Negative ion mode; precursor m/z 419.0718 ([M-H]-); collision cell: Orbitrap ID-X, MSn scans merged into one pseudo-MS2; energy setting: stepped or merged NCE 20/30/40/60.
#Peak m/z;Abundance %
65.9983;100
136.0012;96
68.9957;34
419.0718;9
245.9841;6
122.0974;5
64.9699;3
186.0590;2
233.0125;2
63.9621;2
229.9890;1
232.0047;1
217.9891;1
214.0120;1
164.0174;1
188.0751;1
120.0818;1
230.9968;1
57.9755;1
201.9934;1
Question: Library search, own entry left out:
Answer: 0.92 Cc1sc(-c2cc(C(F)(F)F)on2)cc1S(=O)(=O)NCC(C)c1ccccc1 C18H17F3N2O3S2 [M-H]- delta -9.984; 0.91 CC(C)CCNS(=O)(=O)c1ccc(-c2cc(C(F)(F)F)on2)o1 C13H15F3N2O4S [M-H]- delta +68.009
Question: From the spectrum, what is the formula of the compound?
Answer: C17H19F3N2O3S2
Question: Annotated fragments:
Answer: 136.0012 C4HF3NO-; 68.9957 CF3-; 65.9983 C3NO-
Question: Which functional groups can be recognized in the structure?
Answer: sulfonamide; thiophene; trifluoromethyl
Question: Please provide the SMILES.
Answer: Cc1sc(-c2cc(C(F)(F)F)on2)cc1S(=O)(=O)NCCC1=CCCCC1
Question: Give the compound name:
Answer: N-[2-(CYCLOHEX-1-EN-1-YL)ETHYL]-2-METHYL-5-[5-(TRIFLUOROMETHYL)-1,2-OXAZOL-3-YL]THIOPHENE-3-SULFONAMIDE
